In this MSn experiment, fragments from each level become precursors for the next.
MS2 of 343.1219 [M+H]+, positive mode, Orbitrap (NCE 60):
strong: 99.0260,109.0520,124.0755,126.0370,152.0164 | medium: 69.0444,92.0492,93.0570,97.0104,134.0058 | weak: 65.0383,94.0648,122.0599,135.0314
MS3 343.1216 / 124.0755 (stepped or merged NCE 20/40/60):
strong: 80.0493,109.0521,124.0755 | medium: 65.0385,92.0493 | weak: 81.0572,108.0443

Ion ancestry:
C17H19N4O2S+, minus C10H9N3OS gives C7H10NO+
Q: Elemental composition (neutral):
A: C17H18N4O2S
Q: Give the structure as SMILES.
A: COc1ccccc1NC(=O)NCC(c1cccs1)n1cccn1
